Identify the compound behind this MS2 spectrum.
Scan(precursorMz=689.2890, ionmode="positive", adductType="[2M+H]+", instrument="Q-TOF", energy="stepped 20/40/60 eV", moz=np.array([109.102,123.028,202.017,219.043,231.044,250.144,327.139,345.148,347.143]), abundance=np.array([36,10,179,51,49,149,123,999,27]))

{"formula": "C15H24N2O5S", "smiles": "c1cc(C(=O)NCC2CCCC(CO)C2)oc1CNS(C)(=O)=O"}
